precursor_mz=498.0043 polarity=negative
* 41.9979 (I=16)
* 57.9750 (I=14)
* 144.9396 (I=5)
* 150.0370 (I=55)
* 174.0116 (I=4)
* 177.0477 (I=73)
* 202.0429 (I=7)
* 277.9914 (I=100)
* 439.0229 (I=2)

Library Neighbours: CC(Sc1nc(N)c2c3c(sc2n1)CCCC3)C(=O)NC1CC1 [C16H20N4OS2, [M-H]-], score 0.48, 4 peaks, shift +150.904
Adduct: [M-H]-
Formula: C21H18BrN5OS2
Fragments: 277.9914 C11H9BrN3O-, 177.0477 C9H9N2S-, 150.0370 C8H8NS-
Smiles: c12sc(NC(=S)NC(=O)c3ccc(Cn4cc(Br)cn4)cc3)c(C#N)c1CCCC2
Instrument: Orbitrap ID-X
Collision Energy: merged NCE 20/30/60
